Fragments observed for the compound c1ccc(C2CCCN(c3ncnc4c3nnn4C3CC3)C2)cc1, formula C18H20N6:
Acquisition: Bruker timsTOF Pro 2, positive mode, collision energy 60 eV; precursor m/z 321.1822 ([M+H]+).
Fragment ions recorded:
78.035 (9), 80.050 (14), 91.055 (100), 103.055 (10), 105.046 (14), 105.070 (8), 107.061 (30), 115.055 (86), 117.067 (41), 120.056 (10), 127.055 (11), 128.063 (47), 130.066 (8), 132.057 (11), 133.061 (10), 134.072 (10), 135.069 (9), 146.073 (8), 161.083 (12), 173.083 (16)
Ion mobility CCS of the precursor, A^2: 179.2
